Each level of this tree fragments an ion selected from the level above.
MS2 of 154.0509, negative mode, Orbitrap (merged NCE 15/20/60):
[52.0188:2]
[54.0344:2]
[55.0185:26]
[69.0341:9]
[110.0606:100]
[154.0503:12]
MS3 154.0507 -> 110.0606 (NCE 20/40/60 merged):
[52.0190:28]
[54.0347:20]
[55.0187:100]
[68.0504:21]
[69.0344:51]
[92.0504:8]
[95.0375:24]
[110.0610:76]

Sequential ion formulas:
C7H8NO3- -(CO2)-> C6H8NO-
1. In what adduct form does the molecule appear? [M-H]-
2. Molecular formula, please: C7H9NO3
3. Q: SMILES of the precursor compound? CCc1nc(C)c(C(=O)O)o1
